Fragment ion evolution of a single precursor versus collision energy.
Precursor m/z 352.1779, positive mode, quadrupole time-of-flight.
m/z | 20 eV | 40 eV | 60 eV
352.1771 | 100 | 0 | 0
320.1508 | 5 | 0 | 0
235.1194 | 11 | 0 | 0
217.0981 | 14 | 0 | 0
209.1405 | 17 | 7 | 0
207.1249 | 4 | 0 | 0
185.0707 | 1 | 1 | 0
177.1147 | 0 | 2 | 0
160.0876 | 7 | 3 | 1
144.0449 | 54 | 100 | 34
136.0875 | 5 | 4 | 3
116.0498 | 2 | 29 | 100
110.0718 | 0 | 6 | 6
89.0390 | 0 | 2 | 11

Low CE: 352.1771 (C19H22N5O2+) most intense. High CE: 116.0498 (C8H6N+) most intense.
Selected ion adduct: [M+H]+. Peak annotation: 235.1194 C11H15N4O2+; 217.0981 C12H13N2O2+; 209.1405 C10H17N4O+; 144.0449 C9H6NO+; 116.0498 C8H6N+. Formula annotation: C19H21N5O2. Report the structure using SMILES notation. COC1CC(c2nc(C3CC3)n[nH]2)N(C(=O)c2cccc3cc[nH]c23)C1. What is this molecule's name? 7-[(2S,4R)-2-(3-cyclopropyl-1H-1,2,4-triazol-5-yl)-4-methoxypyrrolidine-1-carbonyl]-1H-indole.
